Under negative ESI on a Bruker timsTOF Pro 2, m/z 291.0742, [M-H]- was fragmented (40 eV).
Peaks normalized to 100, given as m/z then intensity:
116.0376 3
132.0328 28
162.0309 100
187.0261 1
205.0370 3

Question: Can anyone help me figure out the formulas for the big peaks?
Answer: 205.0370 C8H5N4O3-, 162.0309 C7H4N3O2-, 132.0328 C7H4N2O-, 116.0376 C7H4N2-
Question: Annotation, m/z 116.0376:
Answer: C7H4N2-
Question: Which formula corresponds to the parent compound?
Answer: C12H12N4O5
Question: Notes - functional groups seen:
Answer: carboxylic acid, amide, nitro, benzene ring, pyrazole
Question: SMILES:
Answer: CC(CC(=O)O)NC(=O)c1n[nH]c2ccc([N+](=O)[O-])cc12
Question: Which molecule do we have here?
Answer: 3-[(5-nitro-1H-indazol-3-yl)formamido]butanoic acid
